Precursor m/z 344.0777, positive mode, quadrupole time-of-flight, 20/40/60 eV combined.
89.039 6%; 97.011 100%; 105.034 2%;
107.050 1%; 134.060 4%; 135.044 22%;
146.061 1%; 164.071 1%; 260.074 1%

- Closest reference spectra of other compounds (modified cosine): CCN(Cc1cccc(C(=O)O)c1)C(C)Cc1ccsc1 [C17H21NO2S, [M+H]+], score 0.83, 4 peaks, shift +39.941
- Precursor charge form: [M+H]+
- What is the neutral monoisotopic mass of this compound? 343.0701
- Molecular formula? C18H17NO2S2
- Peak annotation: 135.044 C8H7O2+, 134.060 C8H8NO+, 97.011 C5H5S+, 89.039 C7H5+
- Interpret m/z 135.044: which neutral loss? C10H11NS2
- Canonical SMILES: s1cccc1CN(Cc1cccs1)C(=O)c1cccc(CO)c1
- Compound: 3-(hydroxymethyl)-N,N-bis[(thiophen-2-yl)methyl]benzamide
